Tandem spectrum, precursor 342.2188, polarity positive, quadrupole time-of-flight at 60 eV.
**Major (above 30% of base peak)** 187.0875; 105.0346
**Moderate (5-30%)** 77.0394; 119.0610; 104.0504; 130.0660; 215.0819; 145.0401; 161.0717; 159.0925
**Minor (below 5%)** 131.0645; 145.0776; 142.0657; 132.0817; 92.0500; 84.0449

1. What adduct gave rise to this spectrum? [M+H]+
2. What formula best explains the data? C20H27N3O2
3. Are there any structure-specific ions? 77.0394 = phenyl
4. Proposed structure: CC1CCC(C)(NC(=O)CCCc2nnc(-c3ccccc3)o2)CC1
